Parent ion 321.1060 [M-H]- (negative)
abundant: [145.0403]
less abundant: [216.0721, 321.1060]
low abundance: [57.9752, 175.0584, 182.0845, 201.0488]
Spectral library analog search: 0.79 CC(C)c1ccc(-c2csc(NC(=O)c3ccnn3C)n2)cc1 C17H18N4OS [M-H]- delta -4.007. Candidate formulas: C11H22N4O3S2 (-0.2 ppm), C19H18N2OS (-2.2 ppm), C12H15FN8S (+2.6 ppm), C20H19O2P (+3.1 ppm); 30 CHNOPSFCl formulas within 5 ppm. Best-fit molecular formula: C19H18N2OS. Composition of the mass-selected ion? C19H17N2OS-. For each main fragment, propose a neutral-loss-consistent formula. 216.0721 C12H12N2S-. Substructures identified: amide, benzene ring, thiazole. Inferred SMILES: Cc1cc(C)c(-c2csc(NC(=O)c3ccccc3)n2)c(C)c1. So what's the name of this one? INH6. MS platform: Orbitrap ID-X. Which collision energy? NCE 45%.
